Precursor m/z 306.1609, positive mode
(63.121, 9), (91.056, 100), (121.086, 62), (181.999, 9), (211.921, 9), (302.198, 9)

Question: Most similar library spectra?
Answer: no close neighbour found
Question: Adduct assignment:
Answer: [M+H-2H2O]+
Question: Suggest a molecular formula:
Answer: C19H23N3O3
Question: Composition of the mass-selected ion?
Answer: C19H20N3O+
Question: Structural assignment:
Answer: CCNC(=O)c1ccc(C)c(NC(=O)c2ccc(C)nc2OCC)c1
Question: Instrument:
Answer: Bruker timsTOF Pro 2
Question: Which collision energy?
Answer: 40 eV
Question: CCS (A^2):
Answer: 167.5
